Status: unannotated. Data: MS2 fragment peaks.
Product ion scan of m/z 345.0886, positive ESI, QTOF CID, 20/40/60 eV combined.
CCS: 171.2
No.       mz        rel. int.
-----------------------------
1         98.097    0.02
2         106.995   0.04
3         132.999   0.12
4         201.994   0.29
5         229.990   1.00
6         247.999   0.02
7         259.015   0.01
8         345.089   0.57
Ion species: [M+H]+
What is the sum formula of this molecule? C15H15F3N2O2S
Any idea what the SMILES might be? O=C(c1cccc2sc(C(F)(F)F)nc12)N1CCC(CCO)C1
